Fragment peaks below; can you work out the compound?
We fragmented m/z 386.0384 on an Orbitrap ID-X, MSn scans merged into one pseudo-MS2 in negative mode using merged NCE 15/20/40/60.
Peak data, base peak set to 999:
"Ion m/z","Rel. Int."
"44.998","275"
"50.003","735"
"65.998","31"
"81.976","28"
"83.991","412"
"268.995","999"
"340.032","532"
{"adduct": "[M+HCOO]-", "neutral_losses": "CH2O2 (formic acid from the adduct) to 340.032", "formula": "C14H13ClFN3O2S", "smiles": "CCNC(=O)c1nc(C(=O)NCc2ccc(F)c(Cl)c2)cs1"}
